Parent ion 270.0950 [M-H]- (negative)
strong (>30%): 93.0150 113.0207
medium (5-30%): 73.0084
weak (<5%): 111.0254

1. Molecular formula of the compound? C13H15F2NO3
2. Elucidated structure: OC1(CNC(=O)c2cc(F)ccc2F)CCOCC1
3. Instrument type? Bruker timsTOF Pro 2
4. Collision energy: 40 eV
5. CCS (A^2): 158.9
